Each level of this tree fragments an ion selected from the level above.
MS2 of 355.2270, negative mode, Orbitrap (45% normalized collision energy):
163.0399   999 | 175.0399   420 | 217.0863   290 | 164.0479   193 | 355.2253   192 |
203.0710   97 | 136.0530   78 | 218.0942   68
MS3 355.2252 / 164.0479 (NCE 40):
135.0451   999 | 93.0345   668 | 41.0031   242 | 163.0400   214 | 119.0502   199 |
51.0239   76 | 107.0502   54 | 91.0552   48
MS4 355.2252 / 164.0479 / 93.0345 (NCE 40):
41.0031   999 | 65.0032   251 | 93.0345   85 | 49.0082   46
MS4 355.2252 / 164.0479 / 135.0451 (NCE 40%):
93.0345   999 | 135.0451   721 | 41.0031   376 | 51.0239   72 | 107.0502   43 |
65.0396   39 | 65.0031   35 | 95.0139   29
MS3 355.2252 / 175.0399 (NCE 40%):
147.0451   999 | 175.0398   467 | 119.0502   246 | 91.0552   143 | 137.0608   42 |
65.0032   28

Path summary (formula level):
C23H31O3-, minus C14H23 gives C9H8O3-, minus C3H3O2 gives C6H5O-
C23H31O3-, minus C14H23 gives C9H8O3-, minus CHO gives C8H7O2-
1. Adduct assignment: [M-H]-
2. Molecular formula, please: C23H32O3
3. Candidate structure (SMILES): CC(C)=CCCC(C)=CCCC(C)=CCc1c(O)cc(C)c(C=O)c1O
4. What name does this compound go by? Ilicicolin B
5. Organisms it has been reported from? Neonectria coccinea, Nectria selenosporii, Albatrellus ovinus
